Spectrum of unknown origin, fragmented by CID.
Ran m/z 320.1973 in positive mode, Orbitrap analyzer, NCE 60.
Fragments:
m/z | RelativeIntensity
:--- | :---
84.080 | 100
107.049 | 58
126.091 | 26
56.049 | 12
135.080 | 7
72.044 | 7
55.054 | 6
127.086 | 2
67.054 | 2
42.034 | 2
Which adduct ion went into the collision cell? [M+H]+
Exact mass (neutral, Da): 319.1896
Ion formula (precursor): C17H26N3O3+
Write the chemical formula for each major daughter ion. 135.080 C9H11O+; 126.091 C7H12NO+; 107.049 C7H7O+; 84.080 C5H10N+; 56.049 C3H6N+
What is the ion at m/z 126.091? C7H12NO+
Which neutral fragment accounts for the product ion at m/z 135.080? C8H15N3O2
Diagnostic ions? 107.049 = hydroxybenzyl, 84.080 = tetrahydropyridinium (piperidine type)
What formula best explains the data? C17H25N3O3
Total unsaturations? 7
Which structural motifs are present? amide; phenol; urea; benzene ring; piperidine
Top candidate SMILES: CC(=O)N1CCC(NC(=O)NC(C)Cc2ccc(O)cc2)CC1
